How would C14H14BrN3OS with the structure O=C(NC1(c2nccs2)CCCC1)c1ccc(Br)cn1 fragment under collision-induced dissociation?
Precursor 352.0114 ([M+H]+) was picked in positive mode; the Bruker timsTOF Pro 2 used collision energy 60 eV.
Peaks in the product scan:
faint (0-5%)	119.0729	183.9391 [C6H3BrNO+]	91.0550
moderate (5-30%)	124.0219 [C6H6NS+]	98.0066 [C4H4NS+]	150.0375 [C8H8NS+]	123.0141 [C6H5NS+]	67.0552 [C5H7+]	137.0295 [C7H7NS+]	136.0226 [C7H6NS+]	118.0661
intense (30-100%)	86.0065 [C3H4NS+]	152.0534 [C8H10NS+]	155.9449 [C5H3BrN+]
Collision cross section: 171.3
